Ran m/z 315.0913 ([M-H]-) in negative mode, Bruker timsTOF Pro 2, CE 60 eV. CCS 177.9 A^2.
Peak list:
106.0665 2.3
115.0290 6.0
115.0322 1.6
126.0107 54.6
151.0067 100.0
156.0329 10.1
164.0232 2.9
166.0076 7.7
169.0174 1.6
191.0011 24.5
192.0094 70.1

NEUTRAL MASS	316.0979
PRECURSOR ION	C17H16ClN2O2-
FRAGMENTS	191.0011 C9H4ClN2O-; 151.0067 C7H4ClN2-; 126.0107 C6H5ClN-
FORMULA	C17H17ClN2O2
RDBE	10
GROUPS	amide, benzene ring, aryl chloride
SMILES	Cc1ccc(CCC(=O)Nc2ccc(Cl)cc2C(N)=O)cc1
